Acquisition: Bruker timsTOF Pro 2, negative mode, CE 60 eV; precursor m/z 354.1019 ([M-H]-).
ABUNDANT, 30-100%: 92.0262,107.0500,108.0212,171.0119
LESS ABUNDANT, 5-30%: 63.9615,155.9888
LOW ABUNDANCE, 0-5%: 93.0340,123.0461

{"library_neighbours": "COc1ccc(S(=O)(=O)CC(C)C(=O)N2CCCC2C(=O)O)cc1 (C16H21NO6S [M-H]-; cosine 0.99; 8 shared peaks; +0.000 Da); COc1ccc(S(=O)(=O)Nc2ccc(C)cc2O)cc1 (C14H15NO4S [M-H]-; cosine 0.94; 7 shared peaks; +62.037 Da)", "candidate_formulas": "C16H21NO6S (+0.6 ppm), C16H19ClFN3O3 (-2.0 ppm), C9H16ClF2N9O2 (+2.3 ppm), C14H16ClF2N7 (-9.0 ppm); 83 CHNOPSFCl formulas within 10 ppm", "formula": "C16H21NO6S", "precursor_ion": "C16H20NO6S-", "smiles": "COc1ccc(S(=O)(=O)CC(C)C(=O)N2CCC(C(=O)O)C2)cc1"}
